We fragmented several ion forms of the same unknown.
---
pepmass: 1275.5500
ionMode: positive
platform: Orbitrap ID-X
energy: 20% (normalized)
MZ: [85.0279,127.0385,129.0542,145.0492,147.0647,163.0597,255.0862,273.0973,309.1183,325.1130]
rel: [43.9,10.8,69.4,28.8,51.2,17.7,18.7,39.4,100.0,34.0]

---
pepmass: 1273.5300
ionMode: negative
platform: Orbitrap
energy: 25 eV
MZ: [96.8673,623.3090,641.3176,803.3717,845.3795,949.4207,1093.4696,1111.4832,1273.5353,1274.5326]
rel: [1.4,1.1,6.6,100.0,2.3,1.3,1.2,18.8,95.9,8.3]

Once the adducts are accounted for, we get 1274.5427 from 1275.5500 as [M+H]+; 1274.5373 from 1273.5300 as [M-H]-.
Identify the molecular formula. C56H90O32
Assigned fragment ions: from the [M-H]- precursor, 1111.4832 C50H79O27-, 803.3717 C38H59O18-
Can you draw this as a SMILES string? C=C1CC23CCC4C(C)(C(=O)OC5OC(CO)C(O)C(OC6OC(CO)C(O)C(O)C6O)C5OC5OC(C)C(O)C(O)C5O)CCCC4(C)C2CCC1(OC1OC(CO)C(O)C(OC2OC(CO)C(O)C(O)C2O)C1OC1OC(CO)C(O)C(O)C1O)C3
Which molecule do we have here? Rebaudioside n
